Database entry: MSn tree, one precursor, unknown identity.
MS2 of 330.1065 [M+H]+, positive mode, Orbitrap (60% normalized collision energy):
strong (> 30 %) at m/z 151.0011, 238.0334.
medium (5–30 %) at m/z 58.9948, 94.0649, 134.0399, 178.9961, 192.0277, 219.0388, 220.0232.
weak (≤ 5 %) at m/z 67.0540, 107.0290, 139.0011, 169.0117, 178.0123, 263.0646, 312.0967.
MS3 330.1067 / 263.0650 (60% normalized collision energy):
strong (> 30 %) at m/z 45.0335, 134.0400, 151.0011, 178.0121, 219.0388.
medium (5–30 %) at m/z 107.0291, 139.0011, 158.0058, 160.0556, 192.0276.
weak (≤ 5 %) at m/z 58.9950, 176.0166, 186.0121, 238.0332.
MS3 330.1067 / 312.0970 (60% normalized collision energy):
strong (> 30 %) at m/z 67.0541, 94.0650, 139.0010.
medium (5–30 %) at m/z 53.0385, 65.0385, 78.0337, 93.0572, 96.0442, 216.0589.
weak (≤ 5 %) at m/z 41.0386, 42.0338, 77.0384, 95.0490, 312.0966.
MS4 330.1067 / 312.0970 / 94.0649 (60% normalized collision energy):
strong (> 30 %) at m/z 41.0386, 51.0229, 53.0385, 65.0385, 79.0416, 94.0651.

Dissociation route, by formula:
C17H17FN3OS+, minus C4H5N gives C13H12FN2OS+
C17H17FN3OS+, minus H2O gives C17H15FN3S+, minus C11H7FN2S gives C6H8N+
FORMULA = C17H16FN3OS
SMILES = Cc1nc(C(=O)NCCn2cccc2)c(-c2ccc(F)cc2)s1
